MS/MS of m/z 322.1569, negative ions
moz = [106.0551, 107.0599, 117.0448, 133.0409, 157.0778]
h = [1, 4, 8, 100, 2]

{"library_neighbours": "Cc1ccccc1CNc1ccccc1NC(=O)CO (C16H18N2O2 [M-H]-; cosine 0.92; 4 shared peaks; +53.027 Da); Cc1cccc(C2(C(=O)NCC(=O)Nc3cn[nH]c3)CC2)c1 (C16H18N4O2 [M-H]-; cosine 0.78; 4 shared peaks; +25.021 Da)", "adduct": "[M-H]-", "neutral_mass": "323.1634", "formula": "C19H21N3O2", "fragments": "133.0409 C7H5N2O-, 117.0448 C7H5N2-, 107.0599 C6H7N2-", "rdbe": "11", "name": "(2R)-N-(2-{[(2-methylphenyl)methyl]amino}phenyl)-5-oxopyrrolidine-2-carboxamide", "smiles": "O=C1CCC(C(=O)Nc2ccccc2NCc2ccccc2C)N1", "instrument": "Bruker timsTOF Pro 2", "collision_energy": "60 eV", "ccs": "182.5"}
